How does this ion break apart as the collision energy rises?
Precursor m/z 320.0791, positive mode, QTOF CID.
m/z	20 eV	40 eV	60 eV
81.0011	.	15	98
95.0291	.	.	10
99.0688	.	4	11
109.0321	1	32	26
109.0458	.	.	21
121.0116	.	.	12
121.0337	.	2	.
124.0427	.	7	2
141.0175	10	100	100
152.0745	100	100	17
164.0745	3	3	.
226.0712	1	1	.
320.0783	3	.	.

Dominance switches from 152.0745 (C5H14NO2S+) to 141.0175 (C7H6FS+) across the collision energy range.
- which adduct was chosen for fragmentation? [M+H]+
- Give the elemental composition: C13H18FNO3S2
- Identify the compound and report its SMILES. CCS(=O)(=O)CCN(C)C(=O)CSc1ccc(F)cc1
